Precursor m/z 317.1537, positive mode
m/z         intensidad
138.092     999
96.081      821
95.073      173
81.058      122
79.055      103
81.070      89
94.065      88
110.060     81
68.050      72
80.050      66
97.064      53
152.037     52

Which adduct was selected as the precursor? [M+H]+. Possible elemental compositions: C14H24N2O4S (+2.4 ppm), C10H24N2O9 (-5.6 ppm), C7H16F4N10 (-9.9 ppm); 44 CHNOPSFCl formulas within 10 ppm. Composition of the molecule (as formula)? C14H24N2O4S. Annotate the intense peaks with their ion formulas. 138.092 C8H12NO+, 96.081 C6H10N+, 95.073 C6H9N+, 81.058 C5H7N+, 79.055 C6H7+. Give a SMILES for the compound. Cc1noc(C)c1CC(C)NS(=O)(=O)CCOCC1CC1. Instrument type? Bruker timsTOF Pro 2. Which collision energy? 40 eV. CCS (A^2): 168.5.
